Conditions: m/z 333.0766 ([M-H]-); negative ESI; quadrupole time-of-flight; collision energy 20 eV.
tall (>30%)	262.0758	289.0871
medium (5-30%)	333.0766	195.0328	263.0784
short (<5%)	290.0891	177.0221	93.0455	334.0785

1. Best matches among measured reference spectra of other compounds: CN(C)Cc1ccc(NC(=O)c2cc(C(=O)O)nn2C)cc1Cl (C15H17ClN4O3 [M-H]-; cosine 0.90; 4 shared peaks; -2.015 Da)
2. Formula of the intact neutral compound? C15H15ClN4O3
3. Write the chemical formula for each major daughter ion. 289.0871 C14H14ClN4O-; 195.0328 C9H8ClN2O-; 177.0221 C9H6ClN2-; 93.0455 C5H5N2-
4. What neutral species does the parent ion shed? CO2 (carbon dioxide) to 289.0871
5. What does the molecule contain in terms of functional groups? carboxylic acid, amide, aniline nitrogen, benzene ring, piperazine, pyrazole, aryl chloride
6. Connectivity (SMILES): O=C(O)c1cc(C(=O)N2CCN(c3cccc(Cl)c3)CC2)n[nH]1
